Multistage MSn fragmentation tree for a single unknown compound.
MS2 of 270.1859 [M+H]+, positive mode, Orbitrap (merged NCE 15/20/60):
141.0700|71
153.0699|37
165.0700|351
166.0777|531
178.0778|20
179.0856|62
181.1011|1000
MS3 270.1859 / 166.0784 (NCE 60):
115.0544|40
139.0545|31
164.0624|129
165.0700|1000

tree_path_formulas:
C18H24NO+, minus C5H14NO gives C13H10+
Which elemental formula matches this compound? C18H23NO. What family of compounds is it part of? Benzene and substituted derivatives / Diphenylmethanes. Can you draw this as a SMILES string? c1(C)ccccc1C(OCCN(C)C)c1ccccc1. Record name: Lopac-O-3752.
